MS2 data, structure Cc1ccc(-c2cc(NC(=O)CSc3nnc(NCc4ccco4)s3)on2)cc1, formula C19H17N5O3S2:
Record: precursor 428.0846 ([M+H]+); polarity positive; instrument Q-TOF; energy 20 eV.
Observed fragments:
faint (<5%): 238.087,253.022 [C9H9N4OS2+],297.012,428.087 [C19H18N5O3S2+]. moderate (5-30%): 81.034 [C5H5O+],158.061 [C10H8NO+],175.088 [C10H11N2O+],271.033. intense (>30%): 254.007.
CCS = 208.8
